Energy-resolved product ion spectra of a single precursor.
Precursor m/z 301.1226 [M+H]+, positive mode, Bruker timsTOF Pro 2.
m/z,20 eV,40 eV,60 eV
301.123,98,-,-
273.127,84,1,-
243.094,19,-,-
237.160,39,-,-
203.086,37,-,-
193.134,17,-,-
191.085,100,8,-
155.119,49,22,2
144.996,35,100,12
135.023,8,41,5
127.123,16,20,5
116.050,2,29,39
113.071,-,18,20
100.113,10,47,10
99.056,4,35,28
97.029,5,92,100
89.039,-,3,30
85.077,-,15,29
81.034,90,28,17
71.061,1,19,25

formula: C13H20N2O4S
smiles: C1C(=O)N(CC(C)C)CCN1S(=O)(=O)c1ccc(C)o1
name: 4-[(5-methylfuran-2-yl)sulfonyl]-1-(2-methylpropyl)piperazin-2-one
